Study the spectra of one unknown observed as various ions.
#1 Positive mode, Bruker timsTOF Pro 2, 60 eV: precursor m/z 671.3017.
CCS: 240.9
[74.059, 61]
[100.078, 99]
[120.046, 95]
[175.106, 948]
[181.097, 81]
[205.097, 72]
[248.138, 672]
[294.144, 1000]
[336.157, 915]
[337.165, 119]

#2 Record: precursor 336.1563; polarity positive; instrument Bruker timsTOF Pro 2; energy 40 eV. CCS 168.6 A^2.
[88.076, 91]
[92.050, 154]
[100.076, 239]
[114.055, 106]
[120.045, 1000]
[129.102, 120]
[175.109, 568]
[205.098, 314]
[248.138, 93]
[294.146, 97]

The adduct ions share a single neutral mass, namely 335.1472 from 671.3017 as [2M+H]+, 335.1490 from 336.1563 as [M+H]+.
Assigned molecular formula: C16H21N3O5
Formula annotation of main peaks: from the [M+H]+ precursor, 205.098 C11H13N2O2+, 175.109 C7H15N2O3+, 120.045 C7H6NO+, 100.076 C5H10NO+, 92.050 C6H6N+
Best-matching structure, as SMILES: c1ccc(CC(=O)N2CCOC(CN(CC(=O)O)C(C)=O)C2)cn1
